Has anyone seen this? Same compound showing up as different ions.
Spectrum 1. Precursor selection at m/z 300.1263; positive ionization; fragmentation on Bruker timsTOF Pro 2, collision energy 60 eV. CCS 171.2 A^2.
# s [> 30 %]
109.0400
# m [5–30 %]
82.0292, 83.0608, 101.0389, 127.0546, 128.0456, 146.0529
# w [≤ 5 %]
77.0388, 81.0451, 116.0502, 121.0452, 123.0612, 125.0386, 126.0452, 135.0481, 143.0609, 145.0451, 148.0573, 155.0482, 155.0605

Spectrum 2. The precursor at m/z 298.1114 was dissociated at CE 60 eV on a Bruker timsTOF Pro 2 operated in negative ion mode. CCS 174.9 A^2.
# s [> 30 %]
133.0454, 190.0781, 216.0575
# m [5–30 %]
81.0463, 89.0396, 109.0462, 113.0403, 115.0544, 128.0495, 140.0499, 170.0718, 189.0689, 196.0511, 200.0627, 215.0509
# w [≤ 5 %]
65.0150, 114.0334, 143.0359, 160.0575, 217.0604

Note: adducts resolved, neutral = 299.1190 from 300.1263 as [M+H]+; 299.1187 from 298.1114 as [M-H]-.
1. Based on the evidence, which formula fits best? C15H14FN5O
2. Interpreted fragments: from the [M+H]+ precursor, 109.0400 C5H5N2O+, 83.0608 C4H7N2+
3. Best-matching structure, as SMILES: c1(F)ccc(C)cc1-c1cc(NC(=O)c2cnn(C)c2)[nH]n1
